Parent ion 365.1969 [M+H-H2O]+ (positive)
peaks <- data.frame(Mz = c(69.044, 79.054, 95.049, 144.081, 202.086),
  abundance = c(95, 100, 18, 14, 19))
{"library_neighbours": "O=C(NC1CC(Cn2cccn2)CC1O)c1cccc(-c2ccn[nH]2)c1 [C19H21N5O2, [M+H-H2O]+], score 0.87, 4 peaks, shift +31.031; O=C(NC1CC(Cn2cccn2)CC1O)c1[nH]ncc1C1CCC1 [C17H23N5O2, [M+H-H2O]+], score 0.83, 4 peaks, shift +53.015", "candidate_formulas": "C21H26N4O3 (-0.8 ppm), C13H30N6O5S (+0.9 ppm), C11H27ClF4N8 (+4.9 ppm); 30 CHNOPSFCl formulas within 5 ppm", "formula": "C21H26N4O3", "fragments": "202.086 C12H12NO2+, 144.081 C10H10N+, 95.049 C6H7O+, 79.054 C6H7+, 69.044 C3H5N2+", "smiles": "COCCn1ccc2c(C(=O)NC3CC(Cn4cccn4)CC3O)cccc21", "instrument": "Orbitrap ID-X", "collision_energy": "60% (normalized)"}
